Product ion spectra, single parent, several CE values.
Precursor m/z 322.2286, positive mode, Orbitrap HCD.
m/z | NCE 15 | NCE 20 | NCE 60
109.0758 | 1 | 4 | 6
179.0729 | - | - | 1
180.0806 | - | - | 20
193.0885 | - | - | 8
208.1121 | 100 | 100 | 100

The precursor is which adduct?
[M+H]+
Give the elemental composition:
C21H27N3
2D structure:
CCn1c2ccccc2c2cc(CNCC3CCNCC3)ccc21
Which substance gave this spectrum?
1-(9-ethyl-9H-carbazol-3-yl)-N-(piperidin-4-ylmethyl)methanamine
